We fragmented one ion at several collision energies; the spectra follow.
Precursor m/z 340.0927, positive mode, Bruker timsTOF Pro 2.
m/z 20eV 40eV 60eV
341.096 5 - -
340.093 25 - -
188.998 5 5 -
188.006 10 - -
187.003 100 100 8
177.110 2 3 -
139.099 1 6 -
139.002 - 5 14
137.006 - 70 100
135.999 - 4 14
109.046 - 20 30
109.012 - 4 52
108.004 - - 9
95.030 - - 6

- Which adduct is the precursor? [M+H]+
- Top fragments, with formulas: 187.003 C8H5F2OS+
- Candidate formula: C15H15F2N3O2S
- SMILES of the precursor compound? Cc1noc(C2CCN(C(=O)c3ccc(SC(F)F)cc3)C2)n1
- Compound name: 5-(1-{4-[(difluoromethyl)sulfanyl]benzoyl}pyrrolidin-3-yl)-3-methyl-1,2,4-oxadiazole
